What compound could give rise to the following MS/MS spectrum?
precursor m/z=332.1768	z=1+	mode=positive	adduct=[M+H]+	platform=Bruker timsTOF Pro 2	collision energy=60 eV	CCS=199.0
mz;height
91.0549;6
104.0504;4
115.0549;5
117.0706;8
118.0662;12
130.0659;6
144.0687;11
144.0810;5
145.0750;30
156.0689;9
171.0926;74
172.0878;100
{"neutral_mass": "331.1685", "fragments": "172.0878 C10H10N3+, 171.0926 C11H11N2+, 145.0750 C9H9N2+, 144.0687 C9H8N2+, 118.0662 C8H8N+", "formula": "C21H21N3O", "smiles": "CC(NC(=O)c1ccc2c(c1)CCC2)c1ccc(-n2ccnc2)cc1"}
